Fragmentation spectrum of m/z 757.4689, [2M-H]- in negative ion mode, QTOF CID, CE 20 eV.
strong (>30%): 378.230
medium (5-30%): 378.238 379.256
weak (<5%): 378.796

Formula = C22H29N5O
Fragments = 378.230 C22H28N5O-
